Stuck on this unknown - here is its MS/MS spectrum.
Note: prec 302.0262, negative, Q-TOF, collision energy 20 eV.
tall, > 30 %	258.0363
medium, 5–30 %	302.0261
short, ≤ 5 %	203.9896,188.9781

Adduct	[M-H]-
Formula	C12H14ClNO4S
Smiles	Cc1ccc(Cl)cc1S(=O)(=O)N1CCC(C(=O)O)C1
